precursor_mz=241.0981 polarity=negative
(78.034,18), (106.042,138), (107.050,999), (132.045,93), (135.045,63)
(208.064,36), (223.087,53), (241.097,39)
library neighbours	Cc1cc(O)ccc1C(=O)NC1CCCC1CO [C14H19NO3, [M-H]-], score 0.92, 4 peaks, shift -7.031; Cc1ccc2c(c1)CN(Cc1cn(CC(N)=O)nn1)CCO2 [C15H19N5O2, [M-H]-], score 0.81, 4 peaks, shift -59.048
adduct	[M-H]-
formula	C14H14N2O2
smiles	Cc1cccc(C(=O)NCc2cccnc2)c1O
instrument	Bruker timsTOF Pro 2
collision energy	40 eV
ccs	167.7
